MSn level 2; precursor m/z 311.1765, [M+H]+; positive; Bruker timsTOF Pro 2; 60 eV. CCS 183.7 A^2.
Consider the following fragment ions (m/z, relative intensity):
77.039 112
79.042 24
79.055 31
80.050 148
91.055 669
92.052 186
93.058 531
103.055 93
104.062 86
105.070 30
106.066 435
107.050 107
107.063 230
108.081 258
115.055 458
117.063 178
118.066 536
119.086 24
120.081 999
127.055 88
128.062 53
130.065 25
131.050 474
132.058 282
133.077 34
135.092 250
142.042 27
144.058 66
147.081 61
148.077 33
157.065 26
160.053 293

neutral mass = 310.1681
diagnostic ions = 91.055 = benzyl/tropylium
formula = C19H22N2O2
rdbe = 10
groups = amide; methoxy; benzene ring; pyridine
smiles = CCc1cnccc1CNC(=O)C1CC1c1ccccc1OC
